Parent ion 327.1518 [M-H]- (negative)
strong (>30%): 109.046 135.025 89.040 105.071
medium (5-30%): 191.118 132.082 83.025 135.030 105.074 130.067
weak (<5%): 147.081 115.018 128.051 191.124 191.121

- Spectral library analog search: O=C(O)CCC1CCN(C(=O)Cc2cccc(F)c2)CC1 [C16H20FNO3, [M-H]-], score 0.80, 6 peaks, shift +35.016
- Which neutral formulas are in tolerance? C11H23ClF2N6O (+0.3 ppm), C19H21FN2O2 (+1.1 ppm), C9H22F2N8OS (-4.4 ppm), C9H25ClN8OS (+9.2 ppm); 41 CHNOPSFCl formulas within 10 ppm
- Predicted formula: C19H21FN2O2
- Interpreted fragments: 135.025 C8H4FO-; 109.046 C7H6F-; 89.040 C7H5-
- Ring/double-bond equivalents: 10
- Structure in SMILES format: CCc1ccc(CNC(=O)CNC(=O)Cc2cccc(F)c2)cc1
- Instrument: Bruker timsTOF Pro 2
- Which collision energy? 60 eV
- Collision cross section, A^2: 182.8
